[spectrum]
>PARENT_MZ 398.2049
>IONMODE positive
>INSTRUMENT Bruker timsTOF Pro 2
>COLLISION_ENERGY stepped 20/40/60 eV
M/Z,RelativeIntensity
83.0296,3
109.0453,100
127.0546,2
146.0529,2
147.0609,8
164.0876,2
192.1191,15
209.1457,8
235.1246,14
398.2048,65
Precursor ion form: [M+H]+
Formulas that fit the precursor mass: C19H37Cl2NOS (+0.8 ppm), C23H25F2N3O (+2.7 ppm), C26H24FN3 (+5.5 ppm), C16H30F2N3O4P (+8.6 ppm); 70 CHNOPSFCl formulas within 10 ppm
Which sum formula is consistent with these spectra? C23H25F2N3O
Any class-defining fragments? 109.0453 = fluorobenzyl
Molecular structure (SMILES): O=C(NC1CCN(Cc2ccc(F)cc2)CC1)NC1C2Cc3cc(F)ccc3C21
